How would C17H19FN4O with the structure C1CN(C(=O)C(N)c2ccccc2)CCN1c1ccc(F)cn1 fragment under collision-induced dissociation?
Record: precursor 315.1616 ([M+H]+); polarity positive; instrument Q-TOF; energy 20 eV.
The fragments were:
strong (>30%): 180.0940 [C9H11FN3+] 270.1406 [C16H17FN3+] 298.1354 [C17H17FN3O+]
medium (5-30%): 106.0660 179.0865 182.1094 [C9H13FN3+] 315.1620 [C17H20FN4O+]
weak (<5%): 139.0677 [C7H8FN2+] 165.0831 [C9H10FN2+] 166.0782 [C8H9FN3+]
